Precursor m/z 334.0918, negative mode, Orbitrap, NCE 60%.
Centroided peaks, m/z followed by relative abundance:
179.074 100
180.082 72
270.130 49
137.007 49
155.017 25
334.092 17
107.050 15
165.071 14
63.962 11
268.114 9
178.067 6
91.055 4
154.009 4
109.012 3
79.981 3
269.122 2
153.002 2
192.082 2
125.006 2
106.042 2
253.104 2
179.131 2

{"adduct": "[M-H]-", "formula": "C20H17NO2S", "smiles": "Cc1ccccc1S(=O)(=O)Nc1ccc2c(c1)Cc1ccccc1-2"}
